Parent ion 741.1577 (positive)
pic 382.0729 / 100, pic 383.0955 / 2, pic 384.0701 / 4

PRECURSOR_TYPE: [2M+Na]+. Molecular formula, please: C18H15ClFN3O2. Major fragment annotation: 382.0729 C18H15ClFN3NaO2+. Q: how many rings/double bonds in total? 12. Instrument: Bruker timsTOF Pro 2. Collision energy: 20/40/60 eV combined. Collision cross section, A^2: 272.0.
